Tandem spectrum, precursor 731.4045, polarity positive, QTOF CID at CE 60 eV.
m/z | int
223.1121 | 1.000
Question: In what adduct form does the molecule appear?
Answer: [2M+H]+
Question: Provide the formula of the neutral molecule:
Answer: C23H27NO3
Question: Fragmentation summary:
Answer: 223.1121 C16H15O+
Question: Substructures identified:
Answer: amide, alcohol, benzene ring
Question: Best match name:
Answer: N-{[4-(3,4-dihydro-2H-1-benzopyran-6-yl)phenyl]methyl}-4-hydroxycyclohexane-1-carboxamide
Question: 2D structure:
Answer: O=C(NCc1ccc(-c2ccc3c(c2)CCCO3)cc1)C1CCC(O)CC1
